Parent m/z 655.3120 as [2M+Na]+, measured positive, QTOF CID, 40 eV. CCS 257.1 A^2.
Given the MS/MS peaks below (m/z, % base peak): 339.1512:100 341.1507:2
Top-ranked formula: C18H24N2OS. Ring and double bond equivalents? 8.
